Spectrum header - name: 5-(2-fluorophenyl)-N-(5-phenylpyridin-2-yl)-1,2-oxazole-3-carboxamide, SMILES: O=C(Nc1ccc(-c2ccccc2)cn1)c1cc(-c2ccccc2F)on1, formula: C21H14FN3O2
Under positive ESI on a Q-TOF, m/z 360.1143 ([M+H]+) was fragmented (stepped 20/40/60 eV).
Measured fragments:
m/z интенсивность отнесение
360.115 100.0 C21H15FN3O2+
197.072 99.1
154.066 71.7 C11H8N+
127.054 29.6
128.052 15.8
123.025 12.8
190.030 6.3 C10H5FNO2+
153.057 4.5 C11H7N+
164.051 2.8 C9H7FNO+
170.084 2.6 C11H10N2+
134.041 2.2 C8H5FN+
342.101 2.0 C21H13FN3O+
CCS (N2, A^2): 189.1
